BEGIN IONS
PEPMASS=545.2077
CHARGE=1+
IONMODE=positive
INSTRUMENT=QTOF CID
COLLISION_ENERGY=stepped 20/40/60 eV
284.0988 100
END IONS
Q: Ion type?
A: [2M+Na]+
Q: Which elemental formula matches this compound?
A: C11H14F3N3O
Q: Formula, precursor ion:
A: C22H28F6N6NaO2+
